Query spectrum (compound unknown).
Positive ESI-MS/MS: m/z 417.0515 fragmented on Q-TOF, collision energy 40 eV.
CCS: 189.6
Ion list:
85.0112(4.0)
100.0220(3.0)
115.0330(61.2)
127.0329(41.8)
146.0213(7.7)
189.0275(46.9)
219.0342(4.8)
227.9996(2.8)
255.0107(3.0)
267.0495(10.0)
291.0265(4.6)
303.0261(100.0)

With [M+H]+ as the ion type, we get M = 417.0515 - 1.0073 = 416.0442.
Elemental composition C15H12ClF3N6OS (+2.0 ppm, RDBE 11), picked from 317 formulas within 10 ppm.
Candidate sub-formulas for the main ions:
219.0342 C9H7N4OS+, loss of C6H6ClF3N2
146.0213 C6H3F3N+, loss of C9H10ClN5OS
127.0329 C5H7N2S+, loss of C10H6ClF3N4O
115.0330 C4H7N2S+, loss of C11H6ClF3N4O
Matched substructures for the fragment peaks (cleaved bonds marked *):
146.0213 *c1ccc(C(F)(F)F)cn1
127.0329 *CCc1csc(N)n1
115.0330 *Cc1csc(N)n1
Formula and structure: C15H12ClF3N6OS; Nc1nc(CCNc2cnn(-c3ccc(C(F)(F)F)cn3)c(=O)c2Cl)cs1
